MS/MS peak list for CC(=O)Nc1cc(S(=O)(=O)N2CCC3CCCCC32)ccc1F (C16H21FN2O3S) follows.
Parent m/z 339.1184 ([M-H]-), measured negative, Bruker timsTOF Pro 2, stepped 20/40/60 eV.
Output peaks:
339.1169 3
319.1119 100
194.9993 12
131.0378 48
91.0185 2
